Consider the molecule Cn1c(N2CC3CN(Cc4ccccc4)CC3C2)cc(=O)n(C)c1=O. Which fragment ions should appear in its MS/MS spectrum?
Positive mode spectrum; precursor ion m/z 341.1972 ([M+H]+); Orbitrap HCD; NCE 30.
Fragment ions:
>30%: m/z 91.0540 [C7H7+]
5-30%: m/z 44.0494 [C2H6N+], 111.0915 [C6H11N2+], 120.0805 [C8H10N+], 181.0858, 201.1383 [C13H17N2+], 253.1336, 341.1969 [C19H25N4O2+]
